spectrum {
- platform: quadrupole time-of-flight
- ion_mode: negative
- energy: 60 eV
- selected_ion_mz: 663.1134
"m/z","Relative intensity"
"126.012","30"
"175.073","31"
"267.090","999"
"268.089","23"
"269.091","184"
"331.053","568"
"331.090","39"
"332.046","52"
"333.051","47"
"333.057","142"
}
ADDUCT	[2M-H]-
FORMULA	C13H17ClN2O4S
FRAGMENTS	126.012 C6H5ClN-
SMILES	NS(=O)(=O)c1ccc(C(=O)NCC2CCCOC2)cc1Cl
